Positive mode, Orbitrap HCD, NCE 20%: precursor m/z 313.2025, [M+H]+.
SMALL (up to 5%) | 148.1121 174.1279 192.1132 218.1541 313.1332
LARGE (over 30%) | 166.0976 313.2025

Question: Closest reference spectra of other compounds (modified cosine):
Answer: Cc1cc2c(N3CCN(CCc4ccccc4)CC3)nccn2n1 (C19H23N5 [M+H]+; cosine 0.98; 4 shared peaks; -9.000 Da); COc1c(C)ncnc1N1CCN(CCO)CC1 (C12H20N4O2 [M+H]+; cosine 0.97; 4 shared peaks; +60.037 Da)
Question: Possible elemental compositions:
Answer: C10H26ClFN8 (-0.2 ppm), C18H24N4O (+0.7 ppm), C14H29FO6 (+1.3 ppm), C16H29N2O2P (-4.6 ppm); 10 CHNOPSFCl formulas within 5 ppm
Question: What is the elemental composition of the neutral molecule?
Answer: C18H24N4O
Question: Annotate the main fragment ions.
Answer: 192.1132 C10H14N3O+, 166.0976 C8H12N3O+
Question: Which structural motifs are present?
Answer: aniline nitrogen, benzene ring, piperazine, pyrimidine
Question: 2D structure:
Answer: Cc1ccc(C)c(N2CCN(c3nc(=O)c(C)c(C)[nH]3)CC2)c1
